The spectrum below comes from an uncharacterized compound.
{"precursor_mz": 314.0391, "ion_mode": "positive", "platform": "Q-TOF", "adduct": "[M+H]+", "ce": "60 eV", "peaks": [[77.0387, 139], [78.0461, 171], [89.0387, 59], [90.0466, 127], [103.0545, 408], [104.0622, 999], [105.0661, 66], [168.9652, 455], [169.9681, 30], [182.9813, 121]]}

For [M+H]+ the neutral molecule weighs 314.0391 - 1.0073 = 313.0318.
The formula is C13H16BrNO3 (+1.5 ppm, RDBE 6).
Going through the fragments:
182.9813 C8H8Br+, loss of C5H9NO3
168.9652 C7H6Br+, loss of C6H11NO3
104.0622 C8H8+, loss of C5H9BrNO3
103.0545 C8H7+, loss of C5H10BrNO3
90.0466 C7H6+, loss of C6H11BrNO3
89.0387 C7H5+, loss of C6H12BrNO3
78.0461 C6H6+, loss of C7H11BrNO3
77.0387 C6H5+, loss of C7H12BrNO3; phenyl
Structure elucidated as COC(=O)CCNC(=O)CCc1ccccc1Br; its formula is C13H16BrNO3.
